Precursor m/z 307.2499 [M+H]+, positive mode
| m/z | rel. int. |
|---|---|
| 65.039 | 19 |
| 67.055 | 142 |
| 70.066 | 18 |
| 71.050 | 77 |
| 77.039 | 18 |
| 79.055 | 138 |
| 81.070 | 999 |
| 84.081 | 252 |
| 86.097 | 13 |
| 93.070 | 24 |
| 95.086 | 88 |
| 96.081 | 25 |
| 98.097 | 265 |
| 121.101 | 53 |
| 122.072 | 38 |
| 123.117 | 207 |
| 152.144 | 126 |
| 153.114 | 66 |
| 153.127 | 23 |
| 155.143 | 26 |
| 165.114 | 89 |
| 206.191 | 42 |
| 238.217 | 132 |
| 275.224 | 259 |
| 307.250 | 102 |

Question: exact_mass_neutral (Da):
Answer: 306.2420
Question: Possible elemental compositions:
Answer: C14H31FN4O2 (-1.6 ppm), C17H30N4O (+2.2 ppm), C10H27FN10 (+7.2 ppm), C14H34N4OS (-8.8 ppm); 7 CHNOPSFCl formulas within 10 ppm
Question: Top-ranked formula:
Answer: C17H30N4O
Question: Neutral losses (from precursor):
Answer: CH4O (methanol) to 275.224
Question: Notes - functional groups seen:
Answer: methoxy, tertiary amine, piperidine
Question: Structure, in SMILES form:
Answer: COCCC1(CN2CCC(n3cncn3)CC2)CCCCC1
Question: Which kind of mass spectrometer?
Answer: Bruker timsTOF Pro 2
Question: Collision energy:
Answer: 40 eV
Question: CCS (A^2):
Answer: 175.2
